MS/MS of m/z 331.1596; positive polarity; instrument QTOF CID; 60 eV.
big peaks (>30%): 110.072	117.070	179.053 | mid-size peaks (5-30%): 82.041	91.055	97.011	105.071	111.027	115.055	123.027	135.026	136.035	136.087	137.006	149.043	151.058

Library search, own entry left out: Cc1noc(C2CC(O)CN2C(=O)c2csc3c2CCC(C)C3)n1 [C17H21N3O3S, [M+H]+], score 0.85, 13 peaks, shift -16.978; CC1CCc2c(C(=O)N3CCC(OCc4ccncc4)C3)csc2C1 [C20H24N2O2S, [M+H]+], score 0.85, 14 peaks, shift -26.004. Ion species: [M+H]+. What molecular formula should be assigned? C17H22N4OS. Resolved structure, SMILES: CC1CCc2c(C(=O)NC(C)c3nnc4n3CCC4)csc2C1.
